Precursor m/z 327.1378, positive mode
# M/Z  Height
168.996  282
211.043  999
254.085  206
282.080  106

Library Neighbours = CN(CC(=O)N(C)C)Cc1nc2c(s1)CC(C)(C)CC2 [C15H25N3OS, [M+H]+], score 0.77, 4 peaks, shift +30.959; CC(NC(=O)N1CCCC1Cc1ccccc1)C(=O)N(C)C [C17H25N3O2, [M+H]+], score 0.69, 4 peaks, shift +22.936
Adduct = [M+H]+
Neutral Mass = 326.1300
Candidate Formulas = C15H22N2O4S (+1.5 ppm), C17H20F2O4 (-7.5 ppm), C11H18N8O2S (+9.8 ppm); 53 CHNOPSFCl formulas within 10 ppm
Formula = C15H22N2O4S
Fragments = 282.080 C13H16NO4S+, 254.085 C12H16NO3S+, 211.043 C10H11O3S+, 168.996 C7H5O3S+
Smiles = CC(NC(=O)c1ccccc1S(=O)(=O)C(C)C)C(=O)N(C)C
Instrument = Bruker timsTOF Pro 2
Collision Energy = 20 eV
Ccs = 252.3
